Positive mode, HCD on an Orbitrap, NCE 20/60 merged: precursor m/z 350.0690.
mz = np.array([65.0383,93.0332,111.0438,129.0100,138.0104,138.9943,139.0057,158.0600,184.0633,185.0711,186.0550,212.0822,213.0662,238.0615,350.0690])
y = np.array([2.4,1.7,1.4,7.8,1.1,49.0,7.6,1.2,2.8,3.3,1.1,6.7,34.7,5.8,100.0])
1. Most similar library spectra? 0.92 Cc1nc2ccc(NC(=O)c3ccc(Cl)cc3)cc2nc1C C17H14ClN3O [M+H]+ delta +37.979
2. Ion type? [M+H]+
3. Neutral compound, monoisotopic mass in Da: 349.0618
4. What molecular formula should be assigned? C19H12ClN3O2
5. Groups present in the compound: amide; benzene ring; pyridine; aryl chloride
6. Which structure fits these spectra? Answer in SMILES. c1ccc2oc(-c3cncc(NC(=O)c4cccc(Cl)c4)c3)nc2c1
